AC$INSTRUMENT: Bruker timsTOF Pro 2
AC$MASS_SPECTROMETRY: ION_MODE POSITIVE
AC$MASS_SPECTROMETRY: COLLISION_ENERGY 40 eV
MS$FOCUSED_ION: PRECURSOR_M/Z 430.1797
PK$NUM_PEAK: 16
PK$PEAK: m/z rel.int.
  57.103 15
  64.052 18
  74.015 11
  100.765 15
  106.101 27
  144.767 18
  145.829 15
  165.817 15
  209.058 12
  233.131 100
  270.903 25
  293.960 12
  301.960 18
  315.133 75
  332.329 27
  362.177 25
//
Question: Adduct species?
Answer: [M+H]+
Question: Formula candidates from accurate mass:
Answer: C22H27N3O4S (+0.5 ppm), C22H30ClF2NOS (+4.6 ppm), C22H27F4NOS (-5.9 ppm); 151 CHNOPSFCl formulas within 10 ppm
Question: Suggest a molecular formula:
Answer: C22H27N3O4S
Question: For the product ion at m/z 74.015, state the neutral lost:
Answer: C16H26N3O4S
Question: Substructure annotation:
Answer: amide; sulfonamide; benzene ring; piperidine
Question: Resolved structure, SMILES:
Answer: CCS(=O)(=O)N1CCC(C(=O)NCc2ccc(C(N)=O)cc2)(c2ccccc2)CC1
